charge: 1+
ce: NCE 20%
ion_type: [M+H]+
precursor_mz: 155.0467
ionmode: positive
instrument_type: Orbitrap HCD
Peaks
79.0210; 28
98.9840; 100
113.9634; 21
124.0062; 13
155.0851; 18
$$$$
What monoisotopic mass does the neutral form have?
154.0395
Provide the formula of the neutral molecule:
C4H11O4P
Which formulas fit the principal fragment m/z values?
98.9840 H4O4P+
